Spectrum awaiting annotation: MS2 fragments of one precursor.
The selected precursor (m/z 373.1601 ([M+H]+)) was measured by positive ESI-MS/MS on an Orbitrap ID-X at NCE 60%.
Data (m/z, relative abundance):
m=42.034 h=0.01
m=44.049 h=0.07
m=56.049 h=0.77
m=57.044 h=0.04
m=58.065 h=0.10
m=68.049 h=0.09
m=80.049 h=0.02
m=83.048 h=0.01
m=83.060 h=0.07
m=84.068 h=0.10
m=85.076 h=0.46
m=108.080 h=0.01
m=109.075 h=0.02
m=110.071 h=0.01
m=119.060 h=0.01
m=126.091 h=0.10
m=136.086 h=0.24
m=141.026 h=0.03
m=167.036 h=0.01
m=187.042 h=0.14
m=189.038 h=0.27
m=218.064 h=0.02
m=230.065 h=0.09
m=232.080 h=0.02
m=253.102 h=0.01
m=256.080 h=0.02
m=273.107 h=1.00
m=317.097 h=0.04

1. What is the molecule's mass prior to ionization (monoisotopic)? 372.1522
2. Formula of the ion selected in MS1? C15H20F3N6O2+
3. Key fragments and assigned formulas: 273.107 C10H12F3N6+, 230.065 C8H7F3N5+, 189.038 C6H4F3N4+, 126.091 C7H12NO+, 85.076 C4H9N2+, 84.068 C4H8N2+, 58.065 C3H8N+, 56.049 C3H6N+
4. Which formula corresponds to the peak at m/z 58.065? C3H8N+
5. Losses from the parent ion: C5H8O2 (C5H8O2 (Boc group as isobutene + CO2)) to 273.107
6. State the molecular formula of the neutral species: C15H19F3N6O2
7. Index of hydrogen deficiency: 8
8. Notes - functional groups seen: aniline nitrogen; carbamate; piperazine; trifluoromethyl
9. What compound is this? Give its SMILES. CC(C)(C)OC(=O)N1CCN(c2ccc3nnc(C(F)(F)F)n3n2)CC1
